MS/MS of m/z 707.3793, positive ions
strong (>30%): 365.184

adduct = [2M+Na]+
formula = C20H26N2O3
fragments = 365.184 C20H26N2NaO3+
rdbe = 9
instrument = Bruker timsTOF Pro 2
collision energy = 40 eV
ccs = 266.1
